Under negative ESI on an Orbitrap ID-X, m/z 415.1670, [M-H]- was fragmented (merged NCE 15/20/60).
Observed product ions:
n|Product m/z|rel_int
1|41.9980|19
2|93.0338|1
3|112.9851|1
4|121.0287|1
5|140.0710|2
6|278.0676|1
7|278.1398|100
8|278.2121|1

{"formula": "C22H25FN2O5", "precursor_ion": "C22H24FN2O5-", "diagnostic_ions": "41.9980 = cyanate", "groups": "amide; methoxy; carbamate; benzene ring; aryl fluoride", "smiles": "COc1ccc(C(=O)NC2CCCC(OC(=O)Nc3ccc(F)cc3)C2)c(OC)c1"}
